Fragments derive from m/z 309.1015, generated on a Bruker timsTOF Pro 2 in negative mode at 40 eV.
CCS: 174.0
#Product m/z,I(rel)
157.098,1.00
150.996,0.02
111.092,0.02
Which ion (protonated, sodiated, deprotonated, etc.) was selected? [M-H]-. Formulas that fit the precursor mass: C15H19ClN2O3 (+1.1 ppm), C13H18N4O3S (-3.8 ppm), C7H17F3N4O6 (-4.0 ppm), C9H19F4N2O3P (+5.9 ppm), C8H16ClFN8O2 (+6.1 ppm); 46 CHNOPSFCl formulas within 10 ppm. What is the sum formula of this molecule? C15H19ClN2O3. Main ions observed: 157.098 C7H13N2O2-. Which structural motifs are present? carboxylic acid, amide, secondary amine, benzene ring, pyrrolidine, aryl chloride. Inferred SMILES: CC1(NCC(=O)O)CCN(C(=O)Cc2cccc(Cl)c2)C1.
